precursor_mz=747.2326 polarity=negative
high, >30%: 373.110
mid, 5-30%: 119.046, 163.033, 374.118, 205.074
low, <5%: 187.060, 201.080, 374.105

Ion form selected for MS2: [2M-H]-
Neutral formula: C18H16F2N4O3
Substructure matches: amide; benzene ring; pyridine; morpholine; imidazole
Molecular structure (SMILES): O=C(c1ccc2nc[nH]c2n1)N1CCOC(c2ccc(OC(F)F)cc2)C1
MS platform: Bruker timsTOF Pro 2
Energy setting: 60 eV
CCS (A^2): 246.1
